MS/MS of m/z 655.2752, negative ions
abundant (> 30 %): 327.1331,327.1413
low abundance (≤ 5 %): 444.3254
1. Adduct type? [2M-H]-
2. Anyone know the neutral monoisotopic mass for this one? 328.1423
3. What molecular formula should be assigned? C18H20N2O4
4. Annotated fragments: 327.1331 C18H19N2O4-
5. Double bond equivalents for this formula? 10
6. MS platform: Bruker timsTOF Pro 2
7. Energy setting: 20 eV
8. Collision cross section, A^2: 248.1
